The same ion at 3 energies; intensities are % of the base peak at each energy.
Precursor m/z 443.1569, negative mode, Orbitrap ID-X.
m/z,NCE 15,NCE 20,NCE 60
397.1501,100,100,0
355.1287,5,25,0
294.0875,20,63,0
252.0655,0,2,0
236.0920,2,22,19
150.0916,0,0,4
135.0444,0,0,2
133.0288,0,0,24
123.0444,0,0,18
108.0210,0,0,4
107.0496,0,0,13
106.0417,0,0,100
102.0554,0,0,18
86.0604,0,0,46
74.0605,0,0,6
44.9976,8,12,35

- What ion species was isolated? [M+HCOO]-
- Formula: C20H22N4O5
- Proposed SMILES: CN(C)C(=O)COC(=O)Cc1ccc(OC(=O)c2ccc(N=C(N)N)cc2)cc1
- Structure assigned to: Camostat Mesilate
